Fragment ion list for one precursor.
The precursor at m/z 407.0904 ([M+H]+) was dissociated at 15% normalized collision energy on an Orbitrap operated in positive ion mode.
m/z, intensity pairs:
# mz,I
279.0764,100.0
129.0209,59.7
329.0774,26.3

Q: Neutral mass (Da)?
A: 406.0833
Q: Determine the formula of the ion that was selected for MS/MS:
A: C21H16ClN4O3+
Q: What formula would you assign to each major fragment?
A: 279.0764 C16H11N2O3+, 129.0209 C5H6ClN2+
Q: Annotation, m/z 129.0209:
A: C5H6ClN2+
Q: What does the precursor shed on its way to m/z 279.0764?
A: C5H5ClN2
Q: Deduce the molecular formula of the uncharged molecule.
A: C21H15ClN4O3
Q: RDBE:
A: 16
Q: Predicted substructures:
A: amide; methoxy; nitrile; benzene ring; pyridine; aryl chloride
Q: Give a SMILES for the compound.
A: COc1ccc(NC(=O)c2ccc(C#N)cc2)c(C(=O)Nc2ccc(Cl)cn2)c1
